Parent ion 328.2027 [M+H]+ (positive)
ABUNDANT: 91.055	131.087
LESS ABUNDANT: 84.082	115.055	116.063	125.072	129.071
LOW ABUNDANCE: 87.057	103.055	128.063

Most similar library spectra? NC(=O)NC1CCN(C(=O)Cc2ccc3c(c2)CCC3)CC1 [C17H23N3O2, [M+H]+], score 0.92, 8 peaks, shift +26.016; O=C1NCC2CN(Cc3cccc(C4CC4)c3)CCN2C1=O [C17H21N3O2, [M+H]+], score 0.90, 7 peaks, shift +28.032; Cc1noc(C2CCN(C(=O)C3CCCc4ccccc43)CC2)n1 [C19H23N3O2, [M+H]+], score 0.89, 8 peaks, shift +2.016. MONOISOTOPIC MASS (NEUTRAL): 327.1947. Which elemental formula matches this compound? C19H25N3O2. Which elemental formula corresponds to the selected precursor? C19H26N3O2+. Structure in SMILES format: O=C(Cc1ccc2c(c1)CCC2)N1CCC(N2CCNC2=O)CC1. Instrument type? Bruker timsTOF Pro 2. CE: 60 eV. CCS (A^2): 181.4.
